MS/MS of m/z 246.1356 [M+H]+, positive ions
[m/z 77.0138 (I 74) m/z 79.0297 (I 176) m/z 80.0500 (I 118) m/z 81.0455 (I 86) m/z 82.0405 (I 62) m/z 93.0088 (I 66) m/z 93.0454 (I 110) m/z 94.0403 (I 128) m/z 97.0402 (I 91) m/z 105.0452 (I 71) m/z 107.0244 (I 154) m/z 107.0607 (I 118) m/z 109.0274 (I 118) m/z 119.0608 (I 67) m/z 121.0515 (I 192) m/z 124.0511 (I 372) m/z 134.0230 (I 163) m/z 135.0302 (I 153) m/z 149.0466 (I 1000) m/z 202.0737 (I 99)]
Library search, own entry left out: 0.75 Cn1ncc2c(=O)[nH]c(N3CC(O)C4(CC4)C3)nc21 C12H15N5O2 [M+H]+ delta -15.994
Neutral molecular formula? C12H15N5O
Major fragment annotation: 149.0466 C6H5N4O+; 134.0230 C5H2N4O+; 121.0515 C5H5N4+
Report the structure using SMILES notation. Cn1ncc2c(=O)[nH]c(N3CCCC4CC43)nc21
Which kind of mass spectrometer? Bruker timsTOF Pro 2
Which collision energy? 60 eV
Collision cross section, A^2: 156.4
